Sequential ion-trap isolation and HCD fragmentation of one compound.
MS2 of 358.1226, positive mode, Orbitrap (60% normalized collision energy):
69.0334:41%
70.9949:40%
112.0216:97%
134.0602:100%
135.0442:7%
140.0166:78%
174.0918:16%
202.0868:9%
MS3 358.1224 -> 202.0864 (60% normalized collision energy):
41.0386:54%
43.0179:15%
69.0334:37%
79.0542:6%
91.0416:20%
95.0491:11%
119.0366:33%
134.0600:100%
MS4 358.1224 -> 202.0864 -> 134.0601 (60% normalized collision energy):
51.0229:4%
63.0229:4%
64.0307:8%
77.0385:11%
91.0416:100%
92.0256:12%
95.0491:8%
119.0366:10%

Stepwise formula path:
C18H20N3O3S+ -(C6H8N2OS)-> C12H12NO2+ -(C4H4O)-> C8H8NO+
adduct	[M+H]+
formula	C18H19N3O3S
smiles	COc1ccc(-c2nc(CCNC(=O)c3sc(C)nc3C)co2)cc1
